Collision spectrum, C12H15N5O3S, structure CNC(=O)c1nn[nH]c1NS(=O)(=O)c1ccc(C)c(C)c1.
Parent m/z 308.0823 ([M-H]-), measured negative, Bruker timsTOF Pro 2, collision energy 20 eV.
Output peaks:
123.032 0.071 = C4H3N4O-
169.033 1.000 = C8H9O2S-
184.043 0.036 = C8H10NO2S-
187.099 0.446
251.061 0.098 = C10H11N4O2S-
308.082 0.826 = C12H14N5O3S-
